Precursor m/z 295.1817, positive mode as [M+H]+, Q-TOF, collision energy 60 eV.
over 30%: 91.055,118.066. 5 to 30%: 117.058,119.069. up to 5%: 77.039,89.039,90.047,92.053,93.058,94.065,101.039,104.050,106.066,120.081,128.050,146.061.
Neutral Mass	294.1732
Candidate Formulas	C9H23FN8S (-2.1 ppm), C18H27ClO (-2.1 ppm), C19H22N2O (+4.1 ppm), C14H28FO3P (-5.4 ppm); 14 CHNOPSFCl formulas within 10 ppm
Formula	C19H22N2O
Precursor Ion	C19H23N2O+
Diagnostic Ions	91.055 = benzyl/tropylium; 77.039 = phenyl
Smiles	CCCCc1ccc(NC(=O)C2CC2c2cccnc2)cc1
